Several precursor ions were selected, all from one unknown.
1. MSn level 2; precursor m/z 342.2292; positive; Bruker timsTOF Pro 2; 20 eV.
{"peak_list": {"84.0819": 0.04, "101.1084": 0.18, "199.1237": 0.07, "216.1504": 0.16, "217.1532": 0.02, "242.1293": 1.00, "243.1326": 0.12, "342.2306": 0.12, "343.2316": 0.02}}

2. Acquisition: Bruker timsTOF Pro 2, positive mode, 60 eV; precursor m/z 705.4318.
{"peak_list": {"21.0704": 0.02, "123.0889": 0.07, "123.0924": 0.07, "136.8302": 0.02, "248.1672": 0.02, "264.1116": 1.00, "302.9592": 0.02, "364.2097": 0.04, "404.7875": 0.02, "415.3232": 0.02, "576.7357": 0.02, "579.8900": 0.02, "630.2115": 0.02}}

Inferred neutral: 341.2219 from 342.2292 as [M+H]+; 341.2213 from 705.4318 as [2M+Na]+
Question: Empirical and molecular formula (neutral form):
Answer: C19H27N5O
Question: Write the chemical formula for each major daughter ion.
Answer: from the [M+H]+ precursor, 242.1293 C14H16N3O+; 216.1504 C13H18N3+; 199.1237 C13H15N2+; 101.1084 C5H13N2+; 84.0819 C5H10N+
Question: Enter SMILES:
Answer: O=C(NCc1nccn1CCCc1ccccc1)NCC1CCCN1
